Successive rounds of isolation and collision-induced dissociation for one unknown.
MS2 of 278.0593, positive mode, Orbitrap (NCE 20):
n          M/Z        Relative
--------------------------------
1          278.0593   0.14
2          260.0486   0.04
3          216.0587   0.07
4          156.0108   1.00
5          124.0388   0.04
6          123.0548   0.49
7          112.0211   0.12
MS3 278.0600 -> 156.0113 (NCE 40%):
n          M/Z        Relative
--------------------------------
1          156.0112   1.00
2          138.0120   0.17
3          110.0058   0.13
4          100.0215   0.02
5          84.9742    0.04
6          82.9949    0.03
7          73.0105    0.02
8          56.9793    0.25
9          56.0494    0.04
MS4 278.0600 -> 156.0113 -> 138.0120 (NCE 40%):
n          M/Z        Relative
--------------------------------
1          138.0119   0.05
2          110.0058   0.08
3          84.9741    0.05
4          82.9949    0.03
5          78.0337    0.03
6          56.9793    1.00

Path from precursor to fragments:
C12H12N3O3S+ -(C6H6N2O)-> C6H6NO2S+
Which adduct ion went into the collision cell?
[M+H]+
What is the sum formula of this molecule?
C12H11N3O3S
Write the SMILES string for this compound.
O=C(O)c1csc(CCNC(=O)c2ccccn2)n1
